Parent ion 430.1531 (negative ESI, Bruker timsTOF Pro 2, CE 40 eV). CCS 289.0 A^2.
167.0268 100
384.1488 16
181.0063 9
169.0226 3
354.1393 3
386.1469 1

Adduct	[M+HCOO]-
Neutral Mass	385.1557
Formula	C21H24ClN3O2
Fragments	384.1488 C21H23ClN3O2-; 181.0063 C9H6ClO2-; 167.0268 C9H8ClO-
Smiles	Cc1ccc(N2CCC(NC(=O)C3COc4ccc(Cl)cc4C3)CC2)nc1
